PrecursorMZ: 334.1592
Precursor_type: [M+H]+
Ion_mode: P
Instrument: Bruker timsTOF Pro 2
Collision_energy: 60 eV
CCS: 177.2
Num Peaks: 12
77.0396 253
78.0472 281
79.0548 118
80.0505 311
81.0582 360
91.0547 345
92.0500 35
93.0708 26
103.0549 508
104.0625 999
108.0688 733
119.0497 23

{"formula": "C17H23N3O2S", "smiles": "c1(CNc2cccc(C)n2)ccc(CS(=O)(=O)NC(C)C)cc1"}
